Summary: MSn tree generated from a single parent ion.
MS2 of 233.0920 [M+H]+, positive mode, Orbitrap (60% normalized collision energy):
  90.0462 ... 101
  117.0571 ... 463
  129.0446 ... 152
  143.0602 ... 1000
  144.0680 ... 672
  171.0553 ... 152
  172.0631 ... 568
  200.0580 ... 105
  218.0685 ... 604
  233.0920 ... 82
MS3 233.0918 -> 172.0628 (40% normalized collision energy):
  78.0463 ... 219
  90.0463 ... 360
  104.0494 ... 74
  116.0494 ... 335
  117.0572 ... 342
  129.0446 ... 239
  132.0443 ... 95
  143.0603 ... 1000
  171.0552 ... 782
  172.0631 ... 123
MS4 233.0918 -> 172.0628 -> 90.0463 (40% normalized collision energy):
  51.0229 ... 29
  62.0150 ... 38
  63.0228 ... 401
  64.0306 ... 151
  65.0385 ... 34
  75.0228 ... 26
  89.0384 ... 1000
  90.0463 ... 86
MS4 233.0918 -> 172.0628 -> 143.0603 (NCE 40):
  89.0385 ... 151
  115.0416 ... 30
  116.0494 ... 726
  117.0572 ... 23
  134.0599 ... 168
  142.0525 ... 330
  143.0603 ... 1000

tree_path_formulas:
C12H13N2O3+ -(C2H5O2)-> C10H8N2O+ -(C3H2N2O)-> C7H6+
C12H13N2O3+ -(C2H5O2)-> C10H8N2O+ -(CHO)-> C9H7N2+
What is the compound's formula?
C12H12N2O3
Suggested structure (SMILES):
COc1ccc(C)cc1-n1cnc(C(=O)O)c1
